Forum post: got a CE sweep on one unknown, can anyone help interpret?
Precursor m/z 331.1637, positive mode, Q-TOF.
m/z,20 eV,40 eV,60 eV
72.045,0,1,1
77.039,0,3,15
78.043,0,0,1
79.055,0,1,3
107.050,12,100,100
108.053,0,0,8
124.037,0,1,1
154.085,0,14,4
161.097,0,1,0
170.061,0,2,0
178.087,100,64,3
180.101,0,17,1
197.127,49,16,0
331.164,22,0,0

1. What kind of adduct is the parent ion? [M+H]+
2. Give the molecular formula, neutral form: C16H21F3N2O2
3. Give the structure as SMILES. CC1(C)CN(CC(F)(F)F)CCN1C(=O)Cc1ccc(O)cc1
